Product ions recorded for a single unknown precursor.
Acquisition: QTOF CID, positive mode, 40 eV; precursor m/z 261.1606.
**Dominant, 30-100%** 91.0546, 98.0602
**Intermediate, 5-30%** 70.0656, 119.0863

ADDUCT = [M+H]+
NEUTRAL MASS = 260.1525
PRECURSOR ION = C15H21N2O2+
FRAGMENTS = 119.0863 C9H11+, 98.0602 C5H8NO+, 91.0546 C7H7+, 70.0656 C4H8N+
DIAGNOSTIC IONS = 91.0546 = benzyl/tropylium
FORMULA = C15H20N2O2
RDBE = 7
GROUPS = amide; lactam; benzene ring
SMILES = CC(CNC(=O)C1CCCC(=O)N1)c1ccccc1
